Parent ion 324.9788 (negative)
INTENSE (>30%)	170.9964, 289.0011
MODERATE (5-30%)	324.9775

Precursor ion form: [M-H]-
Write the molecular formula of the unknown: C13H8Cl2N2O4
To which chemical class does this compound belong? Benzenoids > Benzene and substituted derivatives > Anilides
Which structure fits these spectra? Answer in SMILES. O=C(Nc1ccc([N+](=O)[O-])cc1Cl)c1cc(Cl)ccc1O
Structure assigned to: niclosamide
Instrument: Orbitrap ID-X
CE: NCE 30%
